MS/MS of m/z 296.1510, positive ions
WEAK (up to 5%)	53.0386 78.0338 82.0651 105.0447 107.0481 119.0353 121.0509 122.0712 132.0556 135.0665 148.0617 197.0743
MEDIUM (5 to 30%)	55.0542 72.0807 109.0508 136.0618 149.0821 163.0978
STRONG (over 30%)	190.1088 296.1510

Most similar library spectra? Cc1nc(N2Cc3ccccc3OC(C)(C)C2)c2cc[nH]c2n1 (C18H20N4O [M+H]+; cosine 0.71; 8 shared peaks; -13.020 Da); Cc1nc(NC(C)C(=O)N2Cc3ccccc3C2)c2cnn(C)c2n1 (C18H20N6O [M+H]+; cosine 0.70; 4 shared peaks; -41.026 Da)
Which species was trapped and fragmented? [M+H]+
Predicted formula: C16H17N5O
Determine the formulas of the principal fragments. 190.1088 C9H12N5+, 136.0618 C5H6N5+, 121.0509 C5H5N4+, 72.0807 C4H10N+, 55.0542 C4H7+
Structure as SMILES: CC1(C)CN(c2ncnc3[nH]ncc23)Cc2ccccc2O1
Which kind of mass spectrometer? Orbitrap ID-X, MSn scans merged into one pseudo-MS2
Collision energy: merged NCE 20/40/45/60
